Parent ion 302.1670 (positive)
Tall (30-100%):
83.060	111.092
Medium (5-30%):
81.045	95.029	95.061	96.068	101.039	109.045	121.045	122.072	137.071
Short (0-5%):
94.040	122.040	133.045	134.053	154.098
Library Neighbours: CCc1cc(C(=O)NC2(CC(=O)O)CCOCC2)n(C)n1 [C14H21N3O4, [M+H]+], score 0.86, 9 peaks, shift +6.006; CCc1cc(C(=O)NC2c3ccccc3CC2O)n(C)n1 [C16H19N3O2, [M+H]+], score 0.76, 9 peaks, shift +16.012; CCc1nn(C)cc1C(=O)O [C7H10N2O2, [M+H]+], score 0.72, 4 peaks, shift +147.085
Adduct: [M+H]+
Formula: C17H20FN3O
Fragments: 111.092 C6H11N2+; 109.045 C7H6F+; 83.060 C4H7N2+
Name: 3-ethyl-N-[1-(3-fluorophenyl)cyclobutyl]-1-methyl-1H-pyrazole-5-carboxamide
Smiles: c1ccc(C2(NC(=O)c3cc(CC)nn3C)CCC2)cc1F
Instrument: Bruker timsTOF Pro 2
Collision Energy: 60 eV
Ccs: 178.6
